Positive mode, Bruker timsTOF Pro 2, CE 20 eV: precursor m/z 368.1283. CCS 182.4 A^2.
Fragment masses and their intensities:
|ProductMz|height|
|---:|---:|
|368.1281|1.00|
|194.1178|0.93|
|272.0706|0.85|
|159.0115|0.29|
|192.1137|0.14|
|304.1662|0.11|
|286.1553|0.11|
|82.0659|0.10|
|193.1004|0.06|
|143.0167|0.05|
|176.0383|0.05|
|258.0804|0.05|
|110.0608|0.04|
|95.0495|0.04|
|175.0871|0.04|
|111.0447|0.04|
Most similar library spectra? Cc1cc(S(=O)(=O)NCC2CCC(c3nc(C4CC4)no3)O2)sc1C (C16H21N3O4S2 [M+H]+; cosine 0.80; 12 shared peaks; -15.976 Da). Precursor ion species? [M+H]+. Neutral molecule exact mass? 367.1202. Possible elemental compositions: C16H21N3O5S (+2.3 ppm), C15H26ClNO5S (-2.7 ppm), C13H25ClF3NO3S (+3.9 ppm), C12H23ClN5O4P (+9.3 ppm); 96 CHNOPSFCl formulas within 10 ppm. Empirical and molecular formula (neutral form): C16H21N3O5S. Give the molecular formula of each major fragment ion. 272.0706 C10H14N3O4S+, 192.1137 C10H14N3O+, 159.0115 C6H7O3S+. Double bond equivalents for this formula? 8. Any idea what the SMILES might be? Cc1cc(S(=O)(=O)NCC2CCC(c3nc(C4CC4)no3)O2)c(C)o1.
